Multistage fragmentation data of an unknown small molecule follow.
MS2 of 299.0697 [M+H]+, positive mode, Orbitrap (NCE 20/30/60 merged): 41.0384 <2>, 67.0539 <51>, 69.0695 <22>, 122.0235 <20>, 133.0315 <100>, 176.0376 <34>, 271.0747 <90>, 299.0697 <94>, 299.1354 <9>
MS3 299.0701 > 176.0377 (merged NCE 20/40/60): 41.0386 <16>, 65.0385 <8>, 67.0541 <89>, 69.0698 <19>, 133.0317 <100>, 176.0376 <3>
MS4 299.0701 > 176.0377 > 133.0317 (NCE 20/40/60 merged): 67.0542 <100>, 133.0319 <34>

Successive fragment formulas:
C12H15N2O5S+ -(C6H5NO2)-> C6H10NO3S+ -(CHNO)-> C5H9O2S+
formula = C12H14N2O5S
smiles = O=C(NC1CCCS(=O)(=O)C1)c1ccc(C(=O)O)nc1
